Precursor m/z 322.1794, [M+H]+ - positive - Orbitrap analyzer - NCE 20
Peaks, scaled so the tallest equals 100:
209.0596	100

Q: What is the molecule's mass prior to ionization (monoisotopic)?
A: 321.1729
Q: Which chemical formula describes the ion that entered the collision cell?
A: C21H24NO2+
Q: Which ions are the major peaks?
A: 209.0596 C14H9O2+
Q: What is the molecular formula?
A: C21H23NO2
Q: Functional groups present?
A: lactam, alcohol, benzene ring
Q: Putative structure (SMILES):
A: CC1CCC(N2C(=O)c3ccccc3C2(O)c2ccccc2)CC1
